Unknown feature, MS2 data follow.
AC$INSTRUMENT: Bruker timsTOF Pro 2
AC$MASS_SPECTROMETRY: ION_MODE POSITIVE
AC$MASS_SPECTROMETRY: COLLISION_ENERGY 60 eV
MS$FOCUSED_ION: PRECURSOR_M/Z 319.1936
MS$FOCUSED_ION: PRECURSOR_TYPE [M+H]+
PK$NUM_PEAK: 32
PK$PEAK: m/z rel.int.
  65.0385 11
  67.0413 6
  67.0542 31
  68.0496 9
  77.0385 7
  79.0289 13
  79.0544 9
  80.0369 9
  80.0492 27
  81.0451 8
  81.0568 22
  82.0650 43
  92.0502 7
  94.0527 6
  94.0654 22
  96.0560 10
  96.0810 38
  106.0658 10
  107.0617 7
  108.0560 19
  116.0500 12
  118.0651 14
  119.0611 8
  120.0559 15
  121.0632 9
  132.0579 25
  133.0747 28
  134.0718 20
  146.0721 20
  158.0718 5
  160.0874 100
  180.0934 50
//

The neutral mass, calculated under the [M+H]+ assumption, is 319.1936 - 1.0073 = 318.1863 Da.
formula_candidates=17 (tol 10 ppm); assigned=C17H23FN4O; error=+2.3 ppm; rdbe=8
Fragment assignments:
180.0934 C9H11FN3+, loss of C8H13NO
160.0874 C9H10N3+, loss of C8H14FNO
133.0747 C8H9N2+, loss of C9H15FN2O
96.0810 C6H10N+, loss of C11H14FN3O
82.0650 C5H8N+, loss of C12H16FN3O
80.0492 C5H6N+, loss of C12H18FN3O
67.0542 C5H7+, loss of C12H17FN4O
Fragment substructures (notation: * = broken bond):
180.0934 *CC1CC(F)CN1c1ccncn1
160.0874 *CC1CC(*)CN1c1ccncn1
67.0542 *C1C=CCC1
Pretty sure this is 2-(cyclopent-2-en-1-yl)-N-{[(2S,4S)-4-fluoro-1-(pyrimidin-4-yl)pyrrolidin-2-yl]methyl}-N-methylacetamide, C17H23FN4O, SMILES CN(CC1CC(F)CN1c1ccncn1)C(=O)CC1C=CCC1.
